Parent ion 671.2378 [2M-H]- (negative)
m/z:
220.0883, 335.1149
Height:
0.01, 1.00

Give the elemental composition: C18H16N4O3. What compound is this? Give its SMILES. CN(CC(=O)O)C(=O)c1nc(-c2ccccc2)n(-c2ccccc2)n1. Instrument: Bruker timsTOF Pro 2. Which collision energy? 20 eV. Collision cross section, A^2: 247.3.
